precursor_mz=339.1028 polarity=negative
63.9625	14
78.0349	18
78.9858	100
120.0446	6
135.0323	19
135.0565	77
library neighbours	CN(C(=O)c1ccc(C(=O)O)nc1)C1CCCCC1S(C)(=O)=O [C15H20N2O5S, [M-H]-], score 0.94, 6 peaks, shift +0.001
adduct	[M-H]-
formula	C15H20N2O5S
fragments	135.0565 C7H7N2O-, 135.0323 C7H5NO2-, 78.9858 CH3O2S-, 78.0349 C5H4N-, 63.9625 O2S-
smiles	CN(C(=O)c1cccc(C(=O)O)n1)C1CCCCC1S(C)(=O)=O
instrument	Bruker timsTOF Pro 2
collision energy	40 eV
ccs	249.8
